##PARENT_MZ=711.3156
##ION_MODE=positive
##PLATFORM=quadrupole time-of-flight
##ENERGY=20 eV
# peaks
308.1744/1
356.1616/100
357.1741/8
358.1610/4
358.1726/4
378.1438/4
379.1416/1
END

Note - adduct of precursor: [2M+H]+. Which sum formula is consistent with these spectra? C19H21N3O4. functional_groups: amide, lactam, alcohol, benzene ring. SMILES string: Cc1ccc(N2CC(C(=O)N3CC(c4cc(CO)on4)C3)CC2=O)cc1.
